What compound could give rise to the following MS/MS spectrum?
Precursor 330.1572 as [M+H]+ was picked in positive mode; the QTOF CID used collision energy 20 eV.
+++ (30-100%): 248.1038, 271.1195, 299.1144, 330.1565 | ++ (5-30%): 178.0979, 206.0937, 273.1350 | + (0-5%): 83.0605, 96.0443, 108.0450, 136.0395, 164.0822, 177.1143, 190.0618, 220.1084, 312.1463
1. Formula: C16H19N5O3
2. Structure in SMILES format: CN1C(=O)CC(NC(=O)c2cc(C3CC3)no2)C1c1ccnn1C
